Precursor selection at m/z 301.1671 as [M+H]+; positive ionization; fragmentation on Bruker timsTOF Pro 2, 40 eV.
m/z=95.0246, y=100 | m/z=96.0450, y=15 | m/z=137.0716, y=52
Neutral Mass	300.1586
Candidate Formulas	C9H20N10S (+1.7 ppm), C16H20N4O2 (+4.0 ppm), C8H25ClN8S (-4.4 ppm), C11H21ClN8 (+6.8 ppm), C13H26F2O3S (+9.2 ppm); 25 CHNOPSFCl formulas within 10 ppm
Formula	C16H20N4O2
Smiles	c1(OC2CCN(C(=O)c3ccn(C(C)C)n3)C2)cccnc1
